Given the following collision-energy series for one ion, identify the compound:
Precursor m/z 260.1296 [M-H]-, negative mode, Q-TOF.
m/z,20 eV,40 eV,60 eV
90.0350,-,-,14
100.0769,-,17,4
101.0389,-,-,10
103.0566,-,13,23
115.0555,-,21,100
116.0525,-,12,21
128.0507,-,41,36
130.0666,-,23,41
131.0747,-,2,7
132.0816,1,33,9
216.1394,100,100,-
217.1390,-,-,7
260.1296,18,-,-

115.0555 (C9H7-) becomes the base peak at high energy, while 216.1394 (C14H18NO-) holds that role at low energy.
What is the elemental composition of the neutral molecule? C15H19NO3. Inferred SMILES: CCC(C)C(=O)N1CCCc2c(C(=O)O)cccc21.
